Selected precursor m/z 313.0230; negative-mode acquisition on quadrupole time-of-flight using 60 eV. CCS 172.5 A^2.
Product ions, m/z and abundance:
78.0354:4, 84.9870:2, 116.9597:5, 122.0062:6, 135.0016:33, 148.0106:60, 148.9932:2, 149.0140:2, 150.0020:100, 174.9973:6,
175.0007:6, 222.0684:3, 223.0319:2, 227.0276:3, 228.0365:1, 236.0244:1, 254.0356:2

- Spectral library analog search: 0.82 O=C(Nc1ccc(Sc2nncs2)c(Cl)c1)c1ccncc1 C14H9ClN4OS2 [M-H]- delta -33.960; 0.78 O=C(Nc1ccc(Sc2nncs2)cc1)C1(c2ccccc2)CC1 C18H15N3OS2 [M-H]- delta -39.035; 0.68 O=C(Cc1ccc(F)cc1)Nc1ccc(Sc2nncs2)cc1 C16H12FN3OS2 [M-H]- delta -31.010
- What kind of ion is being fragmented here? [M-H]-
- What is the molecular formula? C14H10N4OS2
- Interpreted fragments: 150.0020 C7H4NOS-, 122.0062 C6H4NS-, 116.9597 C2HN2S2-, 78.0354 C5H4N-
- Canonical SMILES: O=C(Nc1ccc(Sc2nncs2)cc1)c1ccncc1
- Which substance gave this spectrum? N-[4-(1,3,4-thiadiazol-2-ylsulfanyl)phenyl]pyridine-4-carboxamide
